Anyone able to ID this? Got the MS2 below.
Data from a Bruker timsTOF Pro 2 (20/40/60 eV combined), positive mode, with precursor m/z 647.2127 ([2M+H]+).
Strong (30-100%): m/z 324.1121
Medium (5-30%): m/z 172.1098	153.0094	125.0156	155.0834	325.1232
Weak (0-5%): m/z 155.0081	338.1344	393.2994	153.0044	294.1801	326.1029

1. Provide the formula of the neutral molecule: C15H18ClN3O3
2. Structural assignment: NC1CC(CNC(=O)C(=O)NC2COc3ccc(Cl)cc32)C1
